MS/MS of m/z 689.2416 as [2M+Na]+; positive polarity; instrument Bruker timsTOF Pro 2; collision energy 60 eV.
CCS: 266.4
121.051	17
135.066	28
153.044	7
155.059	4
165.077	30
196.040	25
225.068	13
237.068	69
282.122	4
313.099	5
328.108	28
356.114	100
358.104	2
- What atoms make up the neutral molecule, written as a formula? C15H19N5O2S
- Fragment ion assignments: 196.040 C7H11NNaO2S+
- What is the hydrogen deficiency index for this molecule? 9
- Functional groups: amide; thioether; benzene ring; morpholine
- Any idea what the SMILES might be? CC1CN(C(=O)CSCc2nnnn2-c2ccccc2)CCO1
